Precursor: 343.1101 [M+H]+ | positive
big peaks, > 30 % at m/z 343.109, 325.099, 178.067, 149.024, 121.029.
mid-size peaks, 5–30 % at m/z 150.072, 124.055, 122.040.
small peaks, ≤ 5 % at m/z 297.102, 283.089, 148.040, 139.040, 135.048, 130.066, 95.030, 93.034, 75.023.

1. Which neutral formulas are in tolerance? C12H21Cl2FN4O2 (+0.8 ppm), C18H15FN2O4 (+3.6 ppm), C12H20F2N2O5S (-9.6 ppm); 89 CHNOPSFCl formulas within 10 ppm
2. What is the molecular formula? C18H15FN2O4
3. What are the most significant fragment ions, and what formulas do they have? 325.099 C18H14FN2O3+, 178.067 C10H9FNO+, 149.024 C8H5O3+, 122.040 C7H5FN+, 121.029 C7H5O2+
4. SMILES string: O=C(O)c1cccc(C(=O)NC2CCN(c3ccccc3F)C2=O)c1
5. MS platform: Bruker timsTOF Pro 2
6. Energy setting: 20/40/60 eV combined
7. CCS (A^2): 181.4
